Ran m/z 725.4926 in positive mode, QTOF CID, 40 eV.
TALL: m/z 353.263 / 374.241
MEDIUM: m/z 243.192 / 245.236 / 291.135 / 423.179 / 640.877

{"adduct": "[2M+Na]+", "neutral_mass": "351.2522", "formula": "C19H33N3O3", "precursor_ion": "C38H66N6NaO6+"}
